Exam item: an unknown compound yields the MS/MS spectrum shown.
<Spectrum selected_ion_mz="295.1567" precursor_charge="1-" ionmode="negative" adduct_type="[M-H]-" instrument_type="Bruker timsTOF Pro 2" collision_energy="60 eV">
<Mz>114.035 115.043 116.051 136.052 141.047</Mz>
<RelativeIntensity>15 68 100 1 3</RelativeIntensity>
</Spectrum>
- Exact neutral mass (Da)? 296.1637
- Give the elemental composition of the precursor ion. C17H19N4O-
- What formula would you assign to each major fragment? 116.051 C8H6N-; 115.043 C8H5N-; 114.035 C8H4N-
- Fragment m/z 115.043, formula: C8H5N-
- Seeing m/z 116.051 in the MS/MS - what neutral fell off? C9H13N3O
- Deduce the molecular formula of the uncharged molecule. C17H20N4O
- Hydrogen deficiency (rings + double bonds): 10
- Structural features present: amide, benzene ring, indole, pyrazole
- Top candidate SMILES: n1(C(C)C)nc(C)c(NC(=O)c2ccc3[nH]ccc3c2)c1C
